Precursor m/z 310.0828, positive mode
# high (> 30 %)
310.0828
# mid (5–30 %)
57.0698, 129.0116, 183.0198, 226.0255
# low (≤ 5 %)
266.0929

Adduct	[M+H]+
Neutral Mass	309.0759
Candidate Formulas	C10H16ClF4NO3 (+0.1 ppm), C16H17ClFNS (+0.3 ppm), C11H14F3N3O2S (-1.2 ppm), C11H12ClN7O2 (+4.6 ppm); 25 CHNOPSFCl formulas within 5 ppm
Formula	C11H14F3N3O2S
Precursor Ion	C11H15F3N3O2S+
Smiles	CC(C)(C)C(=O)NC1(C(F)(F)F)N=C2SCCN2C1=O
Instrument	Orbitrap ID-X
Collision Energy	NCE 20%
